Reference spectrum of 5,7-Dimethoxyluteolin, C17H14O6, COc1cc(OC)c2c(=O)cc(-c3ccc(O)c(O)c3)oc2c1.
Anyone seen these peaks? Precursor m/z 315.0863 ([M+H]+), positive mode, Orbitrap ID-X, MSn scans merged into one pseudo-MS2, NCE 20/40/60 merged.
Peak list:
271.0602 999
315.0863 459
257.0444 269
137.0233 240
300.0629 176
68.9970 153
270.0524 145
299.0550 139
161.0233 109
81.0334 92
123.0076 79
135.0440 68
